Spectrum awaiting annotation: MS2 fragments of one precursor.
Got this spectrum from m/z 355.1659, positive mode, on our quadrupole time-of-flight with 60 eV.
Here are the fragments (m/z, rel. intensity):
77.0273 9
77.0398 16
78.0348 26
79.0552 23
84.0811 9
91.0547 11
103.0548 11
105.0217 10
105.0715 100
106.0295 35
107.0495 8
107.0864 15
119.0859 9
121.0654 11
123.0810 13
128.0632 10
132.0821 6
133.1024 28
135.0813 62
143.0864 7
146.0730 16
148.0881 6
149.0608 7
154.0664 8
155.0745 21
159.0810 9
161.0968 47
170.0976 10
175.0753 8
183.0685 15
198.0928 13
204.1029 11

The [M+H]+ assignment implies a neutral mass of 355.1659 - 1.0073 = 354.1586 Da.
Formula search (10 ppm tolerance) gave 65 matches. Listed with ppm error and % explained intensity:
C13H22N8O2S -0.1 ppm, 97%
C20H22N2O4 +1.9 ppm, 100%
C14H23N6O3P +4.8 ppm, 100%
C18H19FN6O -5.1 ppm, 99%
Equal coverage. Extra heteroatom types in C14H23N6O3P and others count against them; C20H22N2O4 stands (+1.9 ppm, RDBE 11).
Fragments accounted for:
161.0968 C11H13O+, loss of C9H10N2O3
155.0745 C11H9N+, loss of C9H14NO4
135.0813 C9H11O+, loss of C11H12N2O3
133.1024 C10H13+, loss of C10H10N2O4
106.0295 C6H4NO+, loss of C14H19NO3
105.0715 C8H9+, loss of C12H14N2O4
79.0552 C6H7+, loss of C14H16N2O4
78.0348 C5H4N+, loss of C15H19NO4
77.0398 C6H5+, loss of C14H18N2O4; phenyl
Substructure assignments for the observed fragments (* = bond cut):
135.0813 *C(*)Oc1ccc(C)c(C)c1
105.0715 *c1ccc(C)c(C)c1
78.0348 *c1ccc(*)nc1
These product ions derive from Cc1ccc(OC2CCN(C(=O)c3ccc(C(=O)O)nc3)CC2)cc1C, molecular formula C20H22N2O4.
